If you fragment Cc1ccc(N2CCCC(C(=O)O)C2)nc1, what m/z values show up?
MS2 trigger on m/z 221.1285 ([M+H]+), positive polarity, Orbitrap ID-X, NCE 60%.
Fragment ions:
65.0383[15] = C5H5+
67.0540[15] = C5H7+
92.0493[12] = C6H6N+
94.0649[7] = C6H8N+
109.0759[8] = C6H9N2+
110.0599[73] = C6H8NO+
121.0759[53] = C7H9N2+
132.0681[10] = C8H8N2+
133.0759[26] = C8H9N2+
135.0916[56] = C8H11N2+
145.0760[5] = C9H9N2+
146.0838[9] = C9H10N2+
147.0916[100] = C9H11N2+
173.1075[6] = C11H13N2+
175.1231[54] = C11H15N2+
185.1075[4] = C12H13N2+
